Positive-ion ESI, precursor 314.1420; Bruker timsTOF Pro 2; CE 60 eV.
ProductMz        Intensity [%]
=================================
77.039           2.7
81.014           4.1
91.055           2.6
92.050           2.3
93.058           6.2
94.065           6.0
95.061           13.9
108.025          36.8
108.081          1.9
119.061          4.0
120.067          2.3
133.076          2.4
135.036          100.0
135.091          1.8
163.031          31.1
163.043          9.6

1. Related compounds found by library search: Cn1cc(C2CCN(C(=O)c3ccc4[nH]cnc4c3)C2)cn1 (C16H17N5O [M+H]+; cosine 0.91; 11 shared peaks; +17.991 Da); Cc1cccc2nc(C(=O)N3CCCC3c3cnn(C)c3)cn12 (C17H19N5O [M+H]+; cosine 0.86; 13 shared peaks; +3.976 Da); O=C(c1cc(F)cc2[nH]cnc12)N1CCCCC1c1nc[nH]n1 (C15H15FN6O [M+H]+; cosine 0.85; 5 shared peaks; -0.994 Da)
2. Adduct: [M+H]+
3. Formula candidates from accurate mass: C16H16FN5O (+2.7 ppm), C16H19N5S (-4.4 ppm), C19H15N5 (+6.3 ppm), C11H25ClN3O3P (+8.0 ppm); 32 CHNOPSFCl formulas within 10 ppm
4. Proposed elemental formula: C16H16FN5O
5. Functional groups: amide, benzene ring, pyrrolidine, imidazole, pyrazole, aryl fluoride
6. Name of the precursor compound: 6-fluoro-4-[2-(1-methyl-1H-pyrazol-4-yl)pyrrolidine-1-carbonyl]-1H-1,3-benzodiazole
7. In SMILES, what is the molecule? Cn1cc(C2CCCN2C(=O)c2cc(F)cc3[nH]cnc23)cn1
